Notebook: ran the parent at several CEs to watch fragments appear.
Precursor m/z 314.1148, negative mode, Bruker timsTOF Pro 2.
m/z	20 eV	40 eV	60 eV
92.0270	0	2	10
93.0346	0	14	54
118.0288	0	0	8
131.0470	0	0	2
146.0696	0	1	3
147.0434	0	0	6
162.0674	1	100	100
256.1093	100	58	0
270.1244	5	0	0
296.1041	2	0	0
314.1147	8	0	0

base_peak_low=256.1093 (C14H14N3O2-); base_peak_high=162.0674 (C8H8N3O-)
Fragmented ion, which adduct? [M-H]-. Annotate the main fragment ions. 256.1093 C14H14N3O2-; 162.0674 C8H8N3O-; 93.0346 C6H5O-; 92.0270 C4H2N3-. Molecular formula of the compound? C16H17N3O4. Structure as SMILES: Cc1c(C2CC2)n[nH]c1NC(=O)c1cccc(OCC(=O)O)c1.
